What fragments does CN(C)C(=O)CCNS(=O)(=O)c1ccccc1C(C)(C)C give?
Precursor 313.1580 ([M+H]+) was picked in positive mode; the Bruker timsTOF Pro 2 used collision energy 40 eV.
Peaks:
91.054	100
105.070	11
123.027	8
100.076	4	C5H10NO+
72.044	3	C3H6NO+
